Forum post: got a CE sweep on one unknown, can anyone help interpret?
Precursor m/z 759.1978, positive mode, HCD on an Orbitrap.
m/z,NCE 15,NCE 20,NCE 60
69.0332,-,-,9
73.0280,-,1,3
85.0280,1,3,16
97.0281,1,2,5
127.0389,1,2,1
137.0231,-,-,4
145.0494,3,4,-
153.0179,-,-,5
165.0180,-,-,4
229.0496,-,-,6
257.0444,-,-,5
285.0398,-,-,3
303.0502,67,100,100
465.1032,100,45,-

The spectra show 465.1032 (C21H21O12+) as the strongest signal at low energy, with 303.0502 (C15H11O7+) taking its place at high energy.
1. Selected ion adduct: [M+H]+
2. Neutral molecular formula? C32H38O21
3. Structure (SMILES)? O=c1c(OC2OC(CO)C(O)C(OC3OC(CO)C(O)C(O)C3OC3OCC(O)C(O)C3O)C2O)c(-c2ccc(O)c(O)c2)oc2cc(O)cc(O)c12
